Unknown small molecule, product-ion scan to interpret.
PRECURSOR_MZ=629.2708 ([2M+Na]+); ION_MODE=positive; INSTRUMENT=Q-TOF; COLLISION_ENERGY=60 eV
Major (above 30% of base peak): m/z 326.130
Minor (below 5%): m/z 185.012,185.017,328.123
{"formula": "C16H21N3OS", "groups": "alcohol; tertiary amine; pyridine; piperidine; thiazole", "smiles": "c1ccc(-c2ncc(CN3CCC(CO)CC3C)s2)nc1", "name": "[(2S,4S)-2-methyl-1-{[2-(pyridin-2-yl)-1,3-thiazol-5-yl]methyl}piperidin-4-yl]methanol"}
